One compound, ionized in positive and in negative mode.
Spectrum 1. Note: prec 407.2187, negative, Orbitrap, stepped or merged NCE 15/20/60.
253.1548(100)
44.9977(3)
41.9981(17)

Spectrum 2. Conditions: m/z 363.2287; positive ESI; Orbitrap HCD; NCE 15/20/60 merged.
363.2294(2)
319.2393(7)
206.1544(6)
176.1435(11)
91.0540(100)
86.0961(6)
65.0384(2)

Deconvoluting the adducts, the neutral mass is 362.2205 from 407.2187 as [M+HCOO]-, 362.2214 from 363.2287 as [M+H]+.
- State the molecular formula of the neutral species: C20H30N2O4
- Major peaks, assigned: from the [M+HCOO]- precursor, 253.1548 C13H21N2O3-, 44.9977 CHO2-, 41.9981 CNO-
- What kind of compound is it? Benzene and substituted derivatives
- Structure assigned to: calpeptin
- Identify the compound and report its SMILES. CCCCC(C=O)NC(=O)C(CC(C)C)NC(=O)OCc1ccccc1
